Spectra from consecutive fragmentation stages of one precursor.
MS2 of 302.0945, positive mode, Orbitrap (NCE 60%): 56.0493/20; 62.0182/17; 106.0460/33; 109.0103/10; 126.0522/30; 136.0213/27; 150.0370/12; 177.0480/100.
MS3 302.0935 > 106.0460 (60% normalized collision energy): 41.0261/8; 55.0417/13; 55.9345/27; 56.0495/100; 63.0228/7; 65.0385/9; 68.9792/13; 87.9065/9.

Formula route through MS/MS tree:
C13H15F3N3S+ -(C9H9FN2S)-> C4H6F2N+
- Which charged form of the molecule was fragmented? [M+H]+
- Based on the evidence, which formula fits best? C13H14F3N3S
- Candidate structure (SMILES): C(N1CCN(c2nsc3ccccc23)CC1)C(F)(F)F
